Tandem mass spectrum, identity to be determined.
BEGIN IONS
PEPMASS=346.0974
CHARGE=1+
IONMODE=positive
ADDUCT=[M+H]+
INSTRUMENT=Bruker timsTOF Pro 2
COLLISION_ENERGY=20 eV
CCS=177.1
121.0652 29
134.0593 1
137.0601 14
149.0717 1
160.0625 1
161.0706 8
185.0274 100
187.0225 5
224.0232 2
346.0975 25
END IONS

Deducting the [M+H]+ adduct from the precursor gives 346.0974 - 1.0073 = 345.0901 Da.
Mass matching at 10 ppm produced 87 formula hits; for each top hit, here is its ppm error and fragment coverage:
C15H12F5N3O +0.2 ppm, 100%
C13H9F2N9O +0.9 ppm, 100%
C15H15N5O3S +1.6 ppm, 100%
C10H10F3N9O2 -2.4 ppm, 100%
The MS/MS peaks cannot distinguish C15H15N5O3S from C15H12F5N3O. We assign C15H15N5O3S (+1.6 ppm error, RDBE 11).
Reading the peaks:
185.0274 C8H9O3S+, loss of C7H7N5
121.0652 C8H9O+, loss of C7H7N5O2S
Structural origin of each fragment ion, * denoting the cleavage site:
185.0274 *S(=O)(=O)c1ccc(OC)cc1C
121.0652 *c1ccc(OC)cc1C
Conclusion: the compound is c1(S(=O)(=O)Nc2cccnc2-n2cncn2)ccc(OC)cc1C, formula C15H15N5O3S.
